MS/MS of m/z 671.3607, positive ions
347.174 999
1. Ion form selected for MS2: [2M+Na]+
2. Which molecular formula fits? C17H25FN2O3
3. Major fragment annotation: 347.174 C17H25FN2NaO3+
4. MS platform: Bruker timsTOF Pro 2
5. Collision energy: 20 eV
6. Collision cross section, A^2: 266.8
